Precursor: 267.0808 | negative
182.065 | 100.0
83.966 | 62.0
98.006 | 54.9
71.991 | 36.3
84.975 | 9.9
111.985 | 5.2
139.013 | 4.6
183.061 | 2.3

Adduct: [M-H]-
Neutral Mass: 268.0882
Formula: C12H16N2O3S
Fragments: 182.065 C9H12NOS-, 111.985 C4H2NOS-, 98.006 C4H4NS-
Rdbe: 6
Smiles: c1(C(=O)N2CCC(C)(C(=O)O)CC2)csnc1C
Instrument: Bruker timsTOF Pro 2
Collision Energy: 60 eV
Ccs: 187.0
